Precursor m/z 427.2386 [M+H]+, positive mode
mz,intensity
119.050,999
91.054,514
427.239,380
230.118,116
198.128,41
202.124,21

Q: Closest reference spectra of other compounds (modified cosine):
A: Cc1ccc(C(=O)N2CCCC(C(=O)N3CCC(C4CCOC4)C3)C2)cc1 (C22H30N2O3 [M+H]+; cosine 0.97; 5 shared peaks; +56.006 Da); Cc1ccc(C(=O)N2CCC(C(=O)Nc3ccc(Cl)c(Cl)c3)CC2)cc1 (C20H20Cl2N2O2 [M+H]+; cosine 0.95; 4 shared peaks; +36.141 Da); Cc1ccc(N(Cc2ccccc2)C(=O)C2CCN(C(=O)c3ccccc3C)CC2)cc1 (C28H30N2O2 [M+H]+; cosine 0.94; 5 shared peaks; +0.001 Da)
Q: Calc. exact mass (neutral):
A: 426.2307
Q: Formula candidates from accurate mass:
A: C20H32ClFN6O (+0.7 ppm), C13H34N10O2S2 (+1.3 ppm), C28H30N2O2 (+1.4 ppm), C21H35N2O5P (+7.0 ppm), C17H36ClFN6OS (-7.2 ppm); 86 CHNOPSFCl formulas within 10 ppm
Q: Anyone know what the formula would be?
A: C28H30N2O2
Q: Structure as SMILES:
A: Cc1cccc(N(Cc2ccccc2)C(=O)C2CCN(C(=O)c3ccccc3C)CC2)c1
Q: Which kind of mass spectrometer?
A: Bruker timsTOF Pro 2
Q: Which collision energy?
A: stepped 20/40/60 eV
Q: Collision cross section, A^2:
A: 210.4
